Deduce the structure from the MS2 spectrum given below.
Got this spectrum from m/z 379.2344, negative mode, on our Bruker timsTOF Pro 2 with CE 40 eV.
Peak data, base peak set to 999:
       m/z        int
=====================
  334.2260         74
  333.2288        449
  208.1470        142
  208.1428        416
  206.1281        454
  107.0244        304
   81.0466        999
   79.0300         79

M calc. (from [M+HCOO]-): 379.2344 - 44.9982 = 334.2362 Da
Formula: C18H30N4O2, -2.0 ppm, RDBE 6 (one of 13 candidates at 10 ppm).
Diagnostic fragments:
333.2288 C18H29N4O2-, loss of formic acid from the adduct (CH2O2)
208.1470 C11H18N3O-, loss of C8H13NO3
206.1281 C11H16N3O-, loss of C8H15NO3
107.0244 C5H3N2O-, loss of C14H28N2O3
81.0466 C4H5N2-, loss of C15H26N2O4
79.0300 C4H3N2-, loss of C15H28N2O4
Substructures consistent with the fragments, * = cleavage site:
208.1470 *Cn1cc(C(=O)NC(C)C(C)(C)C)cn1
206.1281 *c1cnn(CC(=O)NC2CCCCC2)c1
81.0466 *Cn1cc(*)cn1
79.0300 *Cn1cc(*)cn1
Top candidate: 1-[(cyclohexylcarbamoyl)methyl]-N-(3,3-dimethylbutan-2-yl)-1H-pyrazole-4-carboxamide, C18H30N4O2, SMILES CC(NC(=O)c1cnn(CC(=O)NC2CCCCC2)c1)C(C)(C)C
